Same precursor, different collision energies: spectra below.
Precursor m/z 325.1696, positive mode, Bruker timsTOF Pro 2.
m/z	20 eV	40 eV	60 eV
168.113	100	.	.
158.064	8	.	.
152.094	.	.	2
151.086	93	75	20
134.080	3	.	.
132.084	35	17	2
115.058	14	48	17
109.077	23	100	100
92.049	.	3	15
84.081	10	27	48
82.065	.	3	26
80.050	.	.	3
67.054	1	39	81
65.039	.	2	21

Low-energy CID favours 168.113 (C8H14N3O+), whereas high-energy CID favours 109.077 (C6H9N2+).
- Precursor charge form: [M+H]+
- Which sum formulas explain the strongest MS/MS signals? 168.113 C8H14N3O+; 151.086 C8H11N2O+; 132.084 C6H14NS+; 115.058 C6H11S+; 109.077 C6H9N2+; 92.049 C6H6N+; 84.081 C5H10N+; 82.065 C5H8N+
- Which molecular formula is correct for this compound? C15H24N4O2S
- Write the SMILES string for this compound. CSC1CCCC1NC(=O)NC1(c2noc(C)n2)CCCC1
